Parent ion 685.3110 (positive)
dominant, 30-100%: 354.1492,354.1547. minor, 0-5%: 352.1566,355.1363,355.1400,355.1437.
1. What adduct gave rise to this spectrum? [2M+Na]+
2. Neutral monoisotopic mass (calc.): 331.1620
3. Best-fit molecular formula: C14H20F3N5O
4. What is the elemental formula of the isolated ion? C28H40F6N10NaO2+
5. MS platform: Bruker timsTOF Pro 2
6. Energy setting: 40 eV
7. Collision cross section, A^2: 251.1
